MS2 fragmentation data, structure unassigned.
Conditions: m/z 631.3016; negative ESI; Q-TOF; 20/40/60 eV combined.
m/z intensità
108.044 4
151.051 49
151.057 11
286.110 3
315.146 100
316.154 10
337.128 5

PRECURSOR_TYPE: [2M-H]-
Candidate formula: C16H20N4O3
2D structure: CCc1n[nH]c(=O)c(CNC(=O)c2cc(C)cc(O)n2)c1CC
